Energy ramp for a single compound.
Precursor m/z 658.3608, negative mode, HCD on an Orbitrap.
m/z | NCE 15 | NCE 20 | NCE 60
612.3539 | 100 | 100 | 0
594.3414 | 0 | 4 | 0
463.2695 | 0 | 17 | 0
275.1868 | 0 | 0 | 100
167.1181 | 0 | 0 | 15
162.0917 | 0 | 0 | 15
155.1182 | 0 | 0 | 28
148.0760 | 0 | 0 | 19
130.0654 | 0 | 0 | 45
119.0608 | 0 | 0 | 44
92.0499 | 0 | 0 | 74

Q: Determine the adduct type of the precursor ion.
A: [M+HCOO]-
Q: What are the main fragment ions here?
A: 612.3539 C36H46N5O4-, 463.2695 C27H35N4O3-, 167.1181 C9H15N2O-, 162.0917 C10H12NO-, 155.1182 C8H15N2O-, 148.0760 C9H10NO-, 130.0654 C9H8N-, 119.0608 C7H7N2-
Q: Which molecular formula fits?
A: C36H47N5O4
Q: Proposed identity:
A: indinavir
Q: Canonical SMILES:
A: c1cccc(CC(CC(O)CN2CCN(Cc3cccnc3)CC2C(=O)NC(C)(C)C)C(=O)NC2c3ccccc3CC2O)c1
